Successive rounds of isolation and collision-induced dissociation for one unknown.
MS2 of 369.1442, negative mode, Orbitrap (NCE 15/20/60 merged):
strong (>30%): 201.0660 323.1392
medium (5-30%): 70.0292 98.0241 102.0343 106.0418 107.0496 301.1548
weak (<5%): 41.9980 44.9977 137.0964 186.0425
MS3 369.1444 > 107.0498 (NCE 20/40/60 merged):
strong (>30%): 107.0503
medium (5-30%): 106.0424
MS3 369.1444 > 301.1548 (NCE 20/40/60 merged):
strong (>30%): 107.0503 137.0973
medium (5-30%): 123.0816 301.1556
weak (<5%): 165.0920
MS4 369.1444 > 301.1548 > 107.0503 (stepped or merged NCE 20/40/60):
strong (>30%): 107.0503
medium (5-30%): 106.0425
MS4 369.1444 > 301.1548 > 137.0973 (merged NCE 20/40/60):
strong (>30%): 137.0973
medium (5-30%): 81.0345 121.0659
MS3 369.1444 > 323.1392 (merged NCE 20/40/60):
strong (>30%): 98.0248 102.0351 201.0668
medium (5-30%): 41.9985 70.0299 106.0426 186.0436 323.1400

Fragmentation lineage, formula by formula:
C20H21N2O5- -(C13H14N2O4)-> C7H7O-
C20H21N2O5- -(CH2O2)-> C19H19N2O3-
1. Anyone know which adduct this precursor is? [M+HCOO]-
2. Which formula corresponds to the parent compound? C19H20N2O3
3. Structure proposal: COc1ccc(CC(C)(O)CNC(=O)c2cccc(C#N)c2)cc1
